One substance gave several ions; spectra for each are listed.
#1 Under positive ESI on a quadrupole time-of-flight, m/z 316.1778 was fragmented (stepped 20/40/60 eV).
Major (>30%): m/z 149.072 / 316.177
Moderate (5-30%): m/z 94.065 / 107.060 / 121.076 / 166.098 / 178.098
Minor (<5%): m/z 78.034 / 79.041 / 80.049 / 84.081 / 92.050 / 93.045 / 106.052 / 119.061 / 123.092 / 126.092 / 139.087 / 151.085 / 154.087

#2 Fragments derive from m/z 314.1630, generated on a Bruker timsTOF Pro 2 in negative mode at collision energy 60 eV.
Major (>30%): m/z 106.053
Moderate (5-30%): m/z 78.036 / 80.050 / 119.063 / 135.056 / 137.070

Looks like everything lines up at 315.1705 from 316.1778 as [M+H]+, 315.1703 from 314.1630 as [M-H]- neutral.
Formula	C16H21N5O2
Fragments	from the [M-H]- precursor, 135.056 C7H7N2O-, 119.063 C7H7N2-, 106.053 C6H6N2-, 80.050 C5H6N-, 78.036 C5H4N-
Smiles	c1[nH]ncc1C1OCCC1CNC(=O)c1cnccc1N(C)C
